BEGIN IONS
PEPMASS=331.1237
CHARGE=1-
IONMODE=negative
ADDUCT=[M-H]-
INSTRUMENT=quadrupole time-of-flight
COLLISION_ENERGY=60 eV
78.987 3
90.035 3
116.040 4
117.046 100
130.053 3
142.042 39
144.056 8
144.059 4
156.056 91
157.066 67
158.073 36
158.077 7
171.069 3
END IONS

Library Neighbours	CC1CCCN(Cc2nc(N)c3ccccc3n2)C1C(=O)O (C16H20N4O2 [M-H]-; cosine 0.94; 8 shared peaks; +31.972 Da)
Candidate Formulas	C16H20N4O2S (+0.8 ppm), C11H23F3N4S2 (-1.9 ppm), C14H25N2O3PS (-4.1 ppm), C12H22F2O8 (+8.1 ppm); 62 CHNOPSFCl formulas within 10 ppm
Formula	C16H20N4O2S
Smiles	C=CCN(Cc1nc(N)c2ccccc2n1)C1CCS(=O)(=O)C1
